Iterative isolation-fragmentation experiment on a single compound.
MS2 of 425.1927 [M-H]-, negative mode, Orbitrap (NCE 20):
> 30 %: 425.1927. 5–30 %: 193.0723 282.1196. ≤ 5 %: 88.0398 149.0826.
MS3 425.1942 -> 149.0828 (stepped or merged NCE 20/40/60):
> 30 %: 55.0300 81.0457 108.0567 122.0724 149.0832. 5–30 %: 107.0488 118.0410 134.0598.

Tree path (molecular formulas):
C21H25N6O4- -(C14H16N2O4)-> C7H9N4-
formula	C21H26N6O4
name	His-[D-2-ME-Trp]-Ala
smiles	Cc1[nH]c2ccccc2c1CC(NC(=O)C(N)Cc1cnc[nH]1)C(=O)NC(C)C(=O)O
